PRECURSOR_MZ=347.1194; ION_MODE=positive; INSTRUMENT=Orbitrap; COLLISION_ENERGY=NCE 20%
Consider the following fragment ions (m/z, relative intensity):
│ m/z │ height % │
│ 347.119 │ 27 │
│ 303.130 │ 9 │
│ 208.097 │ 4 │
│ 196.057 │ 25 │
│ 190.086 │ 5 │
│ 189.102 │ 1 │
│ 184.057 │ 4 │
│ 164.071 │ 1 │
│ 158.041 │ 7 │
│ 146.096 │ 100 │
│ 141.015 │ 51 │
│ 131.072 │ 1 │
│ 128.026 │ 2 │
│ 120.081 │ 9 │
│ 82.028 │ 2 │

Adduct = [M+H]+
Formula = C18H16F2N2O3
Smiles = Cc1ccc(N2CC(CNC(=O)c3c(F)cccc3F)OC2=O)cc1
